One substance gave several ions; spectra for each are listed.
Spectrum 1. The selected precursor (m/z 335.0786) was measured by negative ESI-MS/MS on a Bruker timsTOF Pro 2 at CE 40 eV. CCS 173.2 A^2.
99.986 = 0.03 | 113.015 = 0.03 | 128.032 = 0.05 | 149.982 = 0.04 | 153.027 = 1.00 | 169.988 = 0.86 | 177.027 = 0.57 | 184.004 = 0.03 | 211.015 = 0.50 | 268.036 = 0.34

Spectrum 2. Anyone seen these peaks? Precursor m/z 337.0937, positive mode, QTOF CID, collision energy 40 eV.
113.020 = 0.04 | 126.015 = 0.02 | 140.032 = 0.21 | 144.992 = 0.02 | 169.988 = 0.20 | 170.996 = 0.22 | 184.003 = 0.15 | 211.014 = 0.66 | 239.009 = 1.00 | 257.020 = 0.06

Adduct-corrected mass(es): 336.0859 from 335.0786 as [M-H]-, 336.0864 from 337.0937 as [M+H]+.
FORMULA	C15H14F2N4OS
FRAGMENTS	from the [M+H]+ precursor, 257.020 C13H6FN2OS+, 239.009 C10H5F2N2OS+, 211.014 C9H5F2N2S+, 113.020 C6H3F2+
SMILES	CC(CC#N)N(C)C(=O)c1csc(Nc2cc(F)cc(F)c2)n1
